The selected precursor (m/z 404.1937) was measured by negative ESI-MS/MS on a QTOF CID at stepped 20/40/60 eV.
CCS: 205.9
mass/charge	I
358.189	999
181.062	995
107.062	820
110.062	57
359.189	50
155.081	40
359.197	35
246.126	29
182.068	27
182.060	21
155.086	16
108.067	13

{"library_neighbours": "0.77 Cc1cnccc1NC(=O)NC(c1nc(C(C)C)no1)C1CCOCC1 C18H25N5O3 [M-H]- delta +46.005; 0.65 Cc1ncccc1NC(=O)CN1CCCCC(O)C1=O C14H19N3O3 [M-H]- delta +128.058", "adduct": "[M+HCOO]-", "neutral_mass": "359.1957", "candidate_formulas": "C14H30FNO8 (-0.1 ppm), C18H25N5O3 (-0.7 ppm), C16H30N3O4P (-5.3 ppm); 41 CHNOPSFCl formulas within 10 ppm", "formula": "C18H25N5O3", "fragments": "359.197 C18H25N5O3-; 358.189 C18H24N5O3-; 155.081 C7H11N2O2-; 110.062 C6H8NO-; 107.062 C6H7N2-", "name": "3-(6-methylpyridin-3-yl)-1-[(oxan-4-yl)[3-(propan-2-yl)-1,2,4-oxadiazol-5-yl]methyl]urea", "smiles": "Cc1ccc(NC(=O)NC(c2nc(C(C)C)no2)C2CCOCC2)cn1"}
